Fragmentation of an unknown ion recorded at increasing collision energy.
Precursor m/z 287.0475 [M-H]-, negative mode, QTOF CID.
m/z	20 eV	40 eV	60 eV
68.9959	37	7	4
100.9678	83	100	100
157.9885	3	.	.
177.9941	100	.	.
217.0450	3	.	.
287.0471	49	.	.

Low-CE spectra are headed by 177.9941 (C6H3F3NS-); high-CE spectra are headed by 100.9678 (CF3S-).
fragments	177.9941 C6H3F3NS-; 100.9678 CF3S-; 68.9959 CF3-
formula	C12H11F3N2OS
smiles	O=C(NC1CC=CC1)c1cccnc1SC(F)(F)F
name	N-(cyclopent-3-en-1-yl)-2-[(trifluoromethyl)sulfanyl]pyridine-3-carboxamide
